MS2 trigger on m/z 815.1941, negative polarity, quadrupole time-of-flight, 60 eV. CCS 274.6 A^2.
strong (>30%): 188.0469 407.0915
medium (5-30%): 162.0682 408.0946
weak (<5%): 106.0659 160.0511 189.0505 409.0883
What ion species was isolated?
[2M-H]-
Which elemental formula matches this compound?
C21H17ClN4O3
Functional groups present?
amide, benzene ring, pyrazole, pyrimidine, aryl chloride
Resolved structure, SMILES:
Cc1[nH]c2ccnn2c(=O)c1CC(=O)Nc1ccc(Oc2ccccc2Cl)cc1
